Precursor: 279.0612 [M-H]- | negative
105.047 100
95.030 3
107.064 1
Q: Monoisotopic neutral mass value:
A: 280.0682
Q: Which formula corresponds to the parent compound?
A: C13H13FN2O2S
Q: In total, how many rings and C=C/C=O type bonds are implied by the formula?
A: 8
Q: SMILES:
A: Cc1ccnc(NS(=O)(=O)Cc2ccc(F)cc2)c1
Q: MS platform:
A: Bruker timsTOF Pro 2
Q: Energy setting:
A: 40 eV
Q: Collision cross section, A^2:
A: 161.6
